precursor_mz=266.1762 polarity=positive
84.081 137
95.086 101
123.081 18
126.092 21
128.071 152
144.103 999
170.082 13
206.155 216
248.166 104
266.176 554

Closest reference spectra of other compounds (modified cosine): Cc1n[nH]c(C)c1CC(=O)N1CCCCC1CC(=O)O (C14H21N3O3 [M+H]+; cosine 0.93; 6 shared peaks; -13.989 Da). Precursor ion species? [M+H]+. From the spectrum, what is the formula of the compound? C15H23NO3. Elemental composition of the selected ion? C15H24NO3+. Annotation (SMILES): C(C(=O)O)C1CCCCN1C(=O)CC1=CCCCC1. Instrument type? Bruker timsTOF Pro 2. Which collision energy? 20 eV. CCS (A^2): 162.3.
